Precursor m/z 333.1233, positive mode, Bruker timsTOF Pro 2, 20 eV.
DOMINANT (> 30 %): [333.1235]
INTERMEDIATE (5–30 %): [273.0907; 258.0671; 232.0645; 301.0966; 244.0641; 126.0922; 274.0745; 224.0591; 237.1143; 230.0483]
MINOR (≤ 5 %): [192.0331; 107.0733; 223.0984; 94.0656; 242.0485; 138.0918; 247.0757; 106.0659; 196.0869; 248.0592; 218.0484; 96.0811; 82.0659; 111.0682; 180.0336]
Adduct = [M+H]+
Formula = C15H17ClN6O
Smiles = COC1CN(c2nc(C)c(C#N)cc2Cl)CC1c1cn(C)nn1
